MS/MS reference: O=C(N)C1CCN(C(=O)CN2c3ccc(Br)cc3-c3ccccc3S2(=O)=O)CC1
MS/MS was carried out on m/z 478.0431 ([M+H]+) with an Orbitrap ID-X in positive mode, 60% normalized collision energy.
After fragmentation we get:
mz,relative abundance
67.0542,0.07
84.0807,0.06
112.0757,0.08
141.1023,0.06
179.0731,1.00
198.0373,0.08
256.9834,0.28
257.9912,0.77
273.9864,0.16
275.9479,0.14
276.9558,0.06
321.9534,0.64
